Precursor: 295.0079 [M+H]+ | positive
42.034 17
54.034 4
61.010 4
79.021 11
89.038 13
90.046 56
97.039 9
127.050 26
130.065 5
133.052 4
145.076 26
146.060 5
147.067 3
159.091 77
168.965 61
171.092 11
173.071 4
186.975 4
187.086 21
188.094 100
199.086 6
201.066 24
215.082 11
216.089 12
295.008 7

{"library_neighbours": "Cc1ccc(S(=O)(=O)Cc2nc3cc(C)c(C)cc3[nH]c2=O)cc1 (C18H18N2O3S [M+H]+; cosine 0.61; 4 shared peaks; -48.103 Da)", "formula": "C12H11BrN2O2", "fragments": "188.094 C11H12N2O+; 168.965 C7H6Br+; 159.091 C10H11N2+; 127.050 C5H7N2O2+; 90.046 C7H6+", "smiles": "Cc1cc(Oc2nccn(C)c2=O)ccc1Br", "instrument": "Orbitrap ID-X", "collision_energy": "NCE 45"}
